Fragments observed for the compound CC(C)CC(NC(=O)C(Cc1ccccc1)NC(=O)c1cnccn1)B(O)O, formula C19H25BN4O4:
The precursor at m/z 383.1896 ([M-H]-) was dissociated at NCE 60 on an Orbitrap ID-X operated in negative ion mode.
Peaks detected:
| m/z | rel. int. |
|---|---|
| 42.9992 | 100 |
| 116.0500 | 87 |
| 167.0991 | 30 |
| 41.9981 | 20 |
| 149.0394 | 10 |
| 113.0774 | 8 |
| 162.0306 | 5 |
| 223.0741 | 4 |
